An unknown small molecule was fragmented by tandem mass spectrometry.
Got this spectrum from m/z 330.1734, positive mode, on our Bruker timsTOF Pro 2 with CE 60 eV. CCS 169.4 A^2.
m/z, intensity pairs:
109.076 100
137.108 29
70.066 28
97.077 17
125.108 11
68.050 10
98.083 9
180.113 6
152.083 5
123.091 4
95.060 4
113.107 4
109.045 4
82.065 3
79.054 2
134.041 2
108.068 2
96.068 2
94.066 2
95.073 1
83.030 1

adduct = [M+H]+
neutral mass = 329.1652
precursor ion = C17H21FN5O+
fragments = 180.113 C9H14N3O+, 152.083 C7H10N3O+, 125.108 C7H13N2+, 123.091 C7H11N2+, 109.076 C6H9N2+, 109.045 C7H6F+, 97.077 C5H9N2+, 95.060 C5H7N2+
formula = C17H20FN5O
smiles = CCn1nc(C)c(CNC(=O)NCc2cc(C#N)ccc2F)c1C
name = 1-[(5-cyano-2-fluorophenyl)methyl]-3-[(1-ethyl-3,5-dimethyl-1H-pyrazol-4-yl)methyl]urea
